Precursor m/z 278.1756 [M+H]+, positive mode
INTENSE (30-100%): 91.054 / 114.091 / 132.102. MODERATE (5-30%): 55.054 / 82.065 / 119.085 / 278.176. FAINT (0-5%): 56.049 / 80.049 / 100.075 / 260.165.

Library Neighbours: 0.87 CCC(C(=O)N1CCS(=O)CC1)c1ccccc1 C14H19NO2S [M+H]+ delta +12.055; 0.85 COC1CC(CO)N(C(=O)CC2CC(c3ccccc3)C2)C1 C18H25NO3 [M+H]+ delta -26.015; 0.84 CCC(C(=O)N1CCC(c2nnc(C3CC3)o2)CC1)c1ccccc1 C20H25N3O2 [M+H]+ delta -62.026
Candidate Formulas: C9H23N7OS (-0.6 ppm), C16H23NO3 (+1.9 ppm), C13H24FNO4 (-2.2 ppm), C14H25F2NS (+2.7 ppm), C11H24ClN5O (+5.0 ppm)
Formula: C16H23NO3
Precursor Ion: C16H24NO3+
Fragments: 132.102 C6H14NO2+, 119.085 C9H11+, 114.091 C6H12NO+, 91.054 C7H7+, 82.065 C5H8N+
Smiles: C1C(OC)CN(C(=O)C(CC)c2ccccc2)C1CO
Instrument: Orbitrap ID-X
Collision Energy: NCE 20/30/60 merged
